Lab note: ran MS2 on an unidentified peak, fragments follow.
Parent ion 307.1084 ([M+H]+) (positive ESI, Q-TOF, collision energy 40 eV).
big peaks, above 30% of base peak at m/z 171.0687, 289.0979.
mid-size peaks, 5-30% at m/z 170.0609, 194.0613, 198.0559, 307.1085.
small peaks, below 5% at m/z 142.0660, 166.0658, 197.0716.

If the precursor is [M+H]+, then M = 307.1084 - 1.0073 = 306.1011 Da.
Neutral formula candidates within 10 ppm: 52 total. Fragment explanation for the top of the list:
C18H14N2O3 +2.2 ppm, 100%
C8H12F2N8O3 +3.5 ppm, 100%
C12H15N6O2P +5.6 ppm, 100%
Tied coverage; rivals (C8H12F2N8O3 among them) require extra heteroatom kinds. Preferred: C18H14N2O3, +2.2 ppm, RDBE 13.
Subformula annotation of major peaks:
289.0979 C18H13N2O2+, loss of water (H2O)
198.0559 C12H8NO2+, loss of C6H7NO
197.0716 C12H9N2O+, loss of C6H6O2
194.0613 C13H8NO+, loss of C5H7NO2
171.0687 C11H9NO+, loss of C7H6NO2
170.0609 C11H8NO+, loss of C7H7NO2
166.0658 C12H8N+, loss of C6H7NO3
These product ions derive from O=C(Nc1ccccc1O)c1cccc(Oc2ccncc2)c1, molecular formula C18H14N2O3.
